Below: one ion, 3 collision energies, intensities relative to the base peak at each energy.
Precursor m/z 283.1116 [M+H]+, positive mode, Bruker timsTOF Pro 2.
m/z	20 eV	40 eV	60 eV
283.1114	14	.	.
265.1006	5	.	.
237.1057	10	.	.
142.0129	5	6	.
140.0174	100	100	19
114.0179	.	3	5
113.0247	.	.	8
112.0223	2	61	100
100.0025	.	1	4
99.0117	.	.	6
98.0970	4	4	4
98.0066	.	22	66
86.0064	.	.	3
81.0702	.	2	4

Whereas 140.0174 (C6H6NOS+) is the most intense fragment under gentle conditions, 112.0223 (C5H6NS+) prevails under harsh ones.
formula	C13H18N2O3S
smiles	O=C(CCc1nccs1)NC1(C(=O)O)CCCCC1
